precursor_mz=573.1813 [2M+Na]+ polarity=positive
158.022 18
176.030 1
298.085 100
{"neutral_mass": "275.0958", "formula": "C15H14FNO3", "fragments": "298.085 C15H14FNNaO3+, 158.022 C7H5NNaO2+", "smiles": "Cc1ccc(C(=O)OCCc2ccc(F)cc2)c(=O)[nH]1", "instrument": "Bruker timsTOF Pro 2", "collision_energy": "40 eV", "ccs": "230.0"}
